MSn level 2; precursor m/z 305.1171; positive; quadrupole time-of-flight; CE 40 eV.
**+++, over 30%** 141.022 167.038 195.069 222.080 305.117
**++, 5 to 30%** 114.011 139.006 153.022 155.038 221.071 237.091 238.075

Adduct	[M+H]+
Neutral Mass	304.1091
Formula	C15H17ClN4O
Fragments	195.069 C10H12ClN2+; 167.038 C8H8ClN2+; 141.022 C6H6ClN2+
Rdbe	9
Groups	pyridine; piperidine; aryl chloride
Smiles	c1cc(N2CCCC(c3noc(C4CC4)n3)C2)c(Cl)cn1
Name	3-chloro-4-[3-(5-cyclopropyl-1,2,4-oxadiazol-3-yl)piperidin-1-yl]pyridine
